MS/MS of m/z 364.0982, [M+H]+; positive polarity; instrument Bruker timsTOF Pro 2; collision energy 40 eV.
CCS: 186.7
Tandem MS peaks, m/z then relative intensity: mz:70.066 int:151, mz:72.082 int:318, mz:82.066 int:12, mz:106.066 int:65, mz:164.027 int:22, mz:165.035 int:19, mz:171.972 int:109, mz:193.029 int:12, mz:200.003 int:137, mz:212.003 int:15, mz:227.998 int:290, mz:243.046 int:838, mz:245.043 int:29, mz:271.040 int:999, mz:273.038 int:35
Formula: C18H19Cl2N3O
Smiles: CN(CCc1ccccn1)C1CCN(c2ccc(Cl)c(Cl)c2)C1=O
